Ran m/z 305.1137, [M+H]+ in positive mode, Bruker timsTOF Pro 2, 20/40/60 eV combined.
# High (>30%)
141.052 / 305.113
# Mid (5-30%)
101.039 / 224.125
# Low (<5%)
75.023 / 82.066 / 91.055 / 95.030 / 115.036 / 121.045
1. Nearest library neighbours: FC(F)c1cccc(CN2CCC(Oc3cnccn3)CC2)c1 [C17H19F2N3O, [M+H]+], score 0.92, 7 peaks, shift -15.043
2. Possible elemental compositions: C13H18F2N2O2S (+2.4 ppm), C14H19F2O3P (+8.0 ppm), C13H15F3N2O3 (+9.7 ppm); 50 CHNOPSFCl formulas within 10 ppm
3. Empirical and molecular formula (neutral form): C13H18F2N2O2S
4. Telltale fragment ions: 91.055 = benzyl/tropylium
5. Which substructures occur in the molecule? tertiary amine; sulfonamide; benzene ring; piperidine; aryl fluoride
6. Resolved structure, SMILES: C(c1c(F)ccc(C)c1F)N1CCC(S(N)(=O)=O)CC1
